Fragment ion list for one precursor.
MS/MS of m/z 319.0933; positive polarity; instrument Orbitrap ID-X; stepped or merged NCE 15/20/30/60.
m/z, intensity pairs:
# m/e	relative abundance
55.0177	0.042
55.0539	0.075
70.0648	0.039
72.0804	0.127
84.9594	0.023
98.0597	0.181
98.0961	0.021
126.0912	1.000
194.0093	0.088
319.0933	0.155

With [M+H]+ as the ion type, we get M = 319.0933 - 1.0073 = 318.0860.
Formula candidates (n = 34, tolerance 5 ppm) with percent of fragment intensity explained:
C16H18N2OS2 -0.1 ppm, 99%
C12H15FN2O7 -1.0 ppm, 99%
C8H11F5N6O2 -1.1 ppm, 99%
C15H14N2O6 +2.6 ppm, 99%
No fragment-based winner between C16H18N2OS2 and C15H14N2O6; C16H18N2OS2 is assigned (-0.1 ppm, RDBE 9).
What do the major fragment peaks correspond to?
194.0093 C9H8NS2+, loss of C7H11NO
126.0912 C7H12NO+, loss of C9H7NS2
98.0597 C5H8NO+, loss of C11H11NS2
72.0804 C4H10N+, loss of C12H9NOS2
55.0539 C4H7+, loss of C12H12N2OS2
The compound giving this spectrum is 3-oxo-3-(1-pyrrolidinyl)propyl 4-phenyl-1,3-thiazol-2-yl sulfide, C16H18N2OS2, SMILES O=C(CCSc1nc(-c2ccccc2)cs1)N1CCCC1.
